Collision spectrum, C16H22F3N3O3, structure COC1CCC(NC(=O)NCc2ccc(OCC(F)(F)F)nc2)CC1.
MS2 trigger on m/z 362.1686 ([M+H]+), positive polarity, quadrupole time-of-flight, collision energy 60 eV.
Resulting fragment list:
#1 mz=78.034 int=26
#2 mz=79.054 int=37
#3 mz=81.070 int=82
#4 mz=93.057 int=18
#5 mz=105.045 int=28
#6 mz=106.029 int=15
#7 mz=108.045 int=52
#8 mz=110.021 int=20
#9 mz=133.040 int=71
#10 mz=142.046 int=18
#11 mz=150.043 int=16
#12 mz=162.053 int=58
#13 mz=178.048 int=17
#14 mz=190.048 int=100
#15 mz=213.048 int=40
#16 mz=233.053 int=44
